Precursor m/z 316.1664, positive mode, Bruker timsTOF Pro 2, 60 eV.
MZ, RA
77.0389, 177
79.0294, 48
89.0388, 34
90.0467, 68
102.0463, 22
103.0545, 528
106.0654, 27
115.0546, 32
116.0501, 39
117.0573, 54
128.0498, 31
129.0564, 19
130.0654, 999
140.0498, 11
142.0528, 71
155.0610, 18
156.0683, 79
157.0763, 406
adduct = [M+H]+
formula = C17H21N3O3
groups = alcohol; methoxy; tertiary amine; benzene ring; pyrrolidine
smiles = COC1CC(CO)N(Cc2ccc(Oc3cnccn3)cc2)C1
